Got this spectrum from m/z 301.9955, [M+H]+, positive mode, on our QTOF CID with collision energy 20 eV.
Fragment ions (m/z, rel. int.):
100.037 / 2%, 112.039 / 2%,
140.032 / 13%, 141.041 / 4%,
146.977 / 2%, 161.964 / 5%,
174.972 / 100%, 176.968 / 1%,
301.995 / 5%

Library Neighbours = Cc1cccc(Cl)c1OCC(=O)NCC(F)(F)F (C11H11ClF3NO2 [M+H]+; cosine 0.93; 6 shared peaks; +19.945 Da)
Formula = C10H8Cl2F3NO2
Smiles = O=C(COc1ccc(Cl)cc1Cl)NCC(F)(F)F
